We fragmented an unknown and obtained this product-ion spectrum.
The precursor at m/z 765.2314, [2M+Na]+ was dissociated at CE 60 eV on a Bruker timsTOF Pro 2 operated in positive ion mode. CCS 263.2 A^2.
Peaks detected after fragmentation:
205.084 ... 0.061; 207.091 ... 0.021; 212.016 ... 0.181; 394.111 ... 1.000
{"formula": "C17H22FNO5S", "groups": "carboxylic acid; amide; sulfone; benzene ring; aryl fluoride", "name": "2-(1-{[(2-fluoro-5-methanesulfonylphenyl)carbamoyl]methyl}cyclohexyl)acetic acid", "smiles": "CS(=O)(=O)c1ccc(F)c(NC(=O)CC2(CC(=O)O)CCCCC2)c1"}
